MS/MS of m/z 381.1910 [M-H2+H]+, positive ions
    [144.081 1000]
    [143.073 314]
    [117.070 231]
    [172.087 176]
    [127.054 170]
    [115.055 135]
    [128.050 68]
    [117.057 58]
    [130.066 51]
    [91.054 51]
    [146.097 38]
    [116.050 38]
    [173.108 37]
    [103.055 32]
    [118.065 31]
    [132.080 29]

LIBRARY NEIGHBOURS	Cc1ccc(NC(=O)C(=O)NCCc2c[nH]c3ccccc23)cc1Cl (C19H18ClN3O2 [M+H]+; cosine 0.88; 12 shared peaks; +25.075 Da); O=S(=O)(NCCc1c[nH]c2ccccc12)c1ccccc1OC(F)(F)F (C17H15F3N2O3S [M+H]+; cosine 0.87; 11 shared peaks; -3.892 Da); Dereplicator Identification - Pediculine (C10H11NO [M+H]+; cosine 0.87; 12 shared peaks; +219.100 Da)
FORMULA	C19H25F3N4O
DIAGNOSTIC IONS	91.054 = benzyl/tropylium
NAME	{1-[2-(1H-1,2,3-triazol-1-yl)phenyl]ethyl}({[2-(2,2,2-trifluoroethoxy)cyclohexyl]methyl})amine
SMILES	CC(NCC1CCCCC1OCC(F)(F)F)c1ccccc1-n1ccnn1
INSTRUMENT	Bruker timsTOF Pro 2
COLLISION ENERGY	40 eV
CCS	183.6
